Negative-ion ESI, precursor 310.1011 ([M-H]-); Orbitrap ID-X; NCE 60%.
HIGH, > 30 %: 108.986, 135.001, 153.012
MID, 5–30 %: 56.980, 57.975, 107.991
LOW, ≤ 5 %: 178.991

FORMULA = C17H17N3OS
SMILES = CCC(C)c1ccccc1NC(=O)c1ccc2nsnc2c1
